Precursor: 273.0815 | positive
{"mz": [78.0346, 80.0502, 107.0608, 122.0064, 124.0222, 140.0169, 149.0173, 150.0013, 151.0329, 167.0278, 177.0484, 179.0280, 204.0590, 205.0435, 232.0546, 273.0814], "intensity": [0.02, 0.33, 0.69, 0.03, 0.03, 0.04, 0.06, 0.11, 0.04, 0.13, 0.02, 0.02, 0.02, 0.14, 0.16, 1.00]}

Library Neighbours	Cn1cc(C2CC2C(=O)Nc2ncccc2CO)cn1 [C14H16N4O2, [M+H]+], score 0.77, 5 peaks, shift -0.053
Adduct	[M+H]+
Candidate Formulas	C14H18Cl2O (+2.8 ppm), C13H12N4OS (+3.8 ppm), C9H17FO6S (+4.5 ppm), C7H15Cl2FN6 (+8.4 ppm); 35 CHNOPSFCl formulas within 10 ppm
Formula	C13H12N4OS
Smiles	Cc1ncc(Cn2cnc3c(C)csc3c2=O)cn1
Instrument	Bruker timsTOF Pro 2
Collision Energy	20/40/60 eV combined
